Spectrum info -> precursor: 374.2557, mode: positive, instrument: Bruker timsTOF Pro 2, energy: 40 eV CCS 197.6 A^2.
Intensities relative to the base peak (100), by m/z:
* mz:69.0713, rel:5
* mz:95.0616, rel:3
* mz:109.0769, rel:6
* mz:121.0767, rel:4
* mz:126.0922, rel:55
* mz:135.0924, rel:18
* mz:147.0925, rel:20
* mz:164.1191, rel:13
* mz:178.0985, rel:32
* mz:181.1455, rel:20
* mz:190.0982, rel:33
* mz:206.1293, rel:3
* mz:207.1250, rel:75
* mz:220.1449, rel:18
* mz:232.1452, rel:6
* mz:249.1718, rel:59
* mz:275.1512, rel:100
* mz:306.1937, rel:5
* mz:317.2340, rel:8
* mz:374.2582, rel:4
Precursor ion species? [M+H]+. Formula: C20H31N5O2. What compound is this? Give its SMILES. C1CC1C(=O)NCC1CN(C(=O)N(C)C2CCCC2)CC1c1cncn1C.
